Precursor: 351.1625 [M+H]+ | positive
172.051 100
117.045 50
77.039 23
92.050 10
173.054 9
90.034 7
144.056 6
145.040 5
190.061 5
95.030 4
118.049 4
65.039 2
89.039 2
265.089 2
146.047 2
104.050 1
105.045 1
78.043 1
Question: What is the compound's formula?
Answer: C20H19FN4O
Question: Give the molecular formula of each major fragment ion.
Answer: 172.051 C9H6N3O+, 95.030 C6H4F+, 90.034 C6H4N+
Question: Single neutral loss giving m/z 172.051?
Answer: C11H14FN
Question: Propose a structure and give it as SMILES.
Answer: O=C(c1ncn(-c2ccccc2)n1)N(c1cccc(F)c1)C1CCCC1
Question: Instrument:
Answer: Bruker timsTOF Pro 2
Question: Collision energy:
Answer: 60 eV
Question: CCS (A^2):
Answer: 181.1
